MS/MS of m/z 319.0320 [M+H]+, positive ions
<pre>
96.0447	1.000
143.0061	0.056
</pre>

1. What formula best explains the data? C12H12ClFN2O3S
2. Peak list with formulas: 143.0061 C7H5ClF+, 96.0447 C5H6NO+
3. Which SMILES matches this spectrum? c1(F)cc(Cl)c(S(=O)(=O)NCc2ncc(C)o2)cc1C
4. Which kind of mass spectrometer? Bruker timsTOF Pro 2
5. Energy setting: 40 eV
6. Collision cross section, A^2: 165.8
